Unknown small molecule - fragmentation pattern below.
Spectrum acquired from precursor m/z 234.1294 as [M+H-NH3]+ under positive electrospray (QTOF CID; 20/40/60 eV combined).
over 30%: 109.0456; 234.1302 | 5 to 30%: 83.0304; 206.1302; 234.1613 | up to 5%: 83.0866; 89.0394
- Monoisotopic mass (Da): 250.1481
- Write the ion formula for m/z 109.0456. C7H6F+
- Composition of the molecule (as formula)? C14H19FN2O
- Ring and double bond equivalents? 6
- Which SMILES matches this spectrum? NC1CCCC(C(=O)NCc2cccc(F)c2)C1
